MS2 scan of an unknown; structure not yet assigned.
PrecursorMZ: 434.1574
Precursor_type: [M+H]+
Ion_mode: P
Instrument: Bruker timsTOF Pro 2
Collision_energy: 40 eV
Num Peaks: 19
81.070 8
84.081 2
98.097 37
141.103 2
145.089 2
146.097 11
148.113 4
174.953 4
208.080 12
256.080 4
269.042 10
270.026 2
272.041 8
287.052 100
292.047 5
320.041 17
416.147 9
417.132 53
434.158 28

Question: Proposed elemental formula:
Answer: C21H27N3O3S2
Question: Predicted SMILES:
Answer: Cc1cccc2c1CN(S(=O)(=O)c1ccsc1C(=O)NCC1CCCCN1)CC2
